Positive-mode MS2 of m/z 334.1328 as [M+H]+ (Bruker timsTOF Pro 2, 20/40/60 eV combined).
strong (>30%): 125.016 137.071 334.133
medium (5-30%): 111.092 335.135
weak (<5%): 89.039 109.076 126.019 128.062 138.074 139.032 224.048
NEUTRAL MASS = 333.1244
PRECURSOR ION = C17H21ClN3O2+
DIAGNOSTIC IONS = 125.016 = chlorobenzyl
FORMULA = C17H20ClN3O2
RDBE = 9
GROUPS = amide, alcohol, benzene ring, pyrrolidine, pyrazole, aryl chloride
SMILES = Cc1nn(C)c(C)c1C(=O)N1CCC(O)C1c1ccc(Cl)cc1
